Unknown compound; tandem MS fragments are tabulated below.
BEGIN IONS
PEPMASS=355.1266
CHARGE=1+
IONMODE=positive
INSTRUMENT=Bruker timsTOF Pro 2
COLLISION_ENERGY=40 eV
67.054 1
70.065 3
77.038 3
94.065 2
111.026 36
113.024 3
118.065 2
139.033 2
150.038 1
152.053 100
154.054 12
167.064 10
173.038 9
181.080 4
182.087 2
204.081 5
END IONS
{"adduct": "[M+H]+", "formula": "C15H22N4O2S2", "smiles": "Cc1nc2c(s1)C(N(C)S(=O)(=O)c1c[nH]c(C(C)C)n1)CCC2"}
